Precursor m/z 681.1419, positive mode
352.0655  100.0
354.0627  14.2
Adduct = [2M+Na]+
Formula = C14H19NO4S2
Precursor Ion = C28H38N2NaO8S4+
Instrument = Bruker timsTOF Pro 2
Collision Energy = 20 eV
Ccs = 235.5
